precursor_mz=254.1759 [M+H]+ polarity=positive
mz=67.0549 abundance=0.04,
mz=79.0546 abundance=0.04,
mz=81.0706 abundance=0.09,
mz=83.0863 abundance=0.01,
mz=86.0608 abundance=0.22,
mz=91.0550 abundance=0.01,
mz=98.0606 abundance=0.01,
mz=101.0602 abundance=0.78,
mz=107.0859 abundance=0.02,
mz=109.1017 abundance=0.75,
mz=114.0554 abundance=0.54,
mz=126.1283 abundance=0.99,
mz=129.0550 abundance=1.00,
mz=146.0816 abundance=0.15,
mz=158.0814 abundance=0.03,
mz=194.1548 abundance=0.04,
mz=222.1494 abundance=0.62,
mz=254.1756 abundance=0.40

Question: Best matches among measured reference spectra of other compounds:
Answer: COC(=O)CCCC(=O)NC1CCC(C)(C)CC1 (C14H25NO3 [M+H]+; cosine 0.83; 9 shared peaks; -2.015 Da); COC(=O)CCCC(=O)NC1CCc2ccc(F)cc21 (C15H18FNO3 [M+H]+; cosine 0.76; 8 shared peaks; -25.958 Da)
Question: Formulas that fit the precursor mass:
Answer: C14H23NO3 (+3.3 ppm), C12H25F2NS (+4.1 ppm), C9H24ClN5O (+6.7 ppm); 8 CHNOPSFCl formulas within 10 ppm
Question: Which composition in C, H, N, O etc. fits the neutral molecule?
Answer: C14H23NO3
Question: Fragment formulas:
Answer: 222.1494 C13H20NO2+, 146.0816 C6H12NO3+, 129.0550 C6H9O3+, 126.1283 C8H16N+, 114.0554 C5H8NO2+, 109.1017 C8H13+, 101.0602 C5H9O2+, 86.0608 C4H8NO+
Question: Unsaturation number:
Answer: 4
Question: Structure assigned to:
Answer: methyl 4-({spiro[2.5]octan-1-yl}carbamoyl)butanoate
Question: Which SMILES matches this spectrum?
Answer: COC(=O)CCCC(=O)NC1CC12CCCCC2
Question: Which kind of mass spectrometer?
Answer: Bruker timsTOF Pro 2
Question: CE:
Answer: stepped 20/40/60 eV
Question: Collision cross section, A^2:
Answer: 159.8
